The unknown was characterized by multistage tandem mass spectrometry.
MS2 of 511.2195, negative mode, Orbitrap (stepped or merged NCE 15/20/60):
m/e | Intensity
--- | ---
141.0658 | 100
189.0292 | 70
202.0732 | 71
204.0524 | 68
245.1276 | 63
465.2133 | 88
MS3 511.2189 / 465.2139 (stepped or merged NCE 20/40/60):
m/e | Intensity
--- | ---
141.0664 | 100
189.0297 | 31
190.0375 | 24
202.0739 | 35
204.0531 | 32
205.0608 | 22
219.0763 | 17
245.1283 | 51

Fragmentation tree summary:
C26H31N4O7-, minus CH2O2 gives C25H29N4O5-
1. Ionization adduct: [M+HCOO]-
2. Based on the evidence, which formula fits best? C25H30N4O5
3. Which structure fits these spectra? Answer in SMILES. COc1cc2ncn(CC(=O)NC(C(=O)NCCc3ccccc3)C(C)C)c(=O)c2cc1OC
